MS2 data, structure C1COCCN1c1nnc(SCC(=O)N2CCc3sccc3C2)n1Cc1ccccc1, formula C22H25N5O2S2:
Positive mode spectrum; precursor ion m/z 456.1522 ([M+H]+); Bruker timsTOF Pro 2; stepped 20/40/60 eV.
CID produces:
strong (>30%): 456.153 [C22H26N5O2S2+] 317.107 [C15H17N4O2S+] 91.054 [C7H7+]
medium (5-30%): 225.045 197.050 [C7H9N4OS+] 180.048 [C9H10NOS+] 123.027 [C7H7S+]
weak (<5%): 199.063
